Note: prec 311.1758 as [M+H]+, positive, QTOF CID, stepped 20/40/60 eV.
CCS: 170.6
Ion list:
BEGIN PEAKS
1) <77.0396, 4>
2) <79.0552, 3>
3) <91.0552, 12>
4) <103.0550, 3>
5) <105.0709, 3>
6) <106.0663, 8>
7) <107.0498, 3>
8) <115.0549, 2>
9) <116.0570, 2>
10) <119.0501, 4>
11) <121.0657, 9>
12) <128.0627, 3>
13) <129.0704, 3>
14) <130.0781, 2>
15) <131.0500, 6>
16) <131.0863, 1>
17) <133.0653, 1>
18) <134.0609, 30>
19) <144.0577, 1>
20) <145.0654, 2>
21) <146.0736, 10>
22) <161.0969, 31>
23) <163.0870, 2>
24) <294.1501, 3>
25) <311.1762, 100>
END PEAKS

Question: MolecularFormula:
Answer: C19H22N2O2
Question: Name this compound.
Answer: 3-{[2-(2-methoxyphenyl)pyrrolidin-1-yl]methyl}benzamide
Question: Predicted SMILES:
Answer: C1(c2ccccc2OC)CCCN1Cc1cccc(C(N)=O)c1
